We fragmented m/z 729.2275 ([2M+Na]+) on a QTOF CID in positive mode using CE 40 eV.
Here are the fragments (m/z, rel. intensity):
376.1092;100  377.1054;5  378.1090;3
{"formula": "C16H17F2N3O4"}
